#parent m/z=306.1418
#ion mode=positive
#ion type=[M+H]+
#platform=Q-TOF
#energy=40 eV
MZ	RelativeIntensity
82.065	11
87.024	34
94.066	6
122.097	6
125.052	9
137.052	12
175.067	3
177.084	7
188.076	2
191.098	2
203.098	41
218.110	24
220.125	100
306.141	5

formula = C16H17F2N3O
smiles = O=C(C1CC1F)N1CCC(c2nc3c(F)cccc3[nH]2)CC1
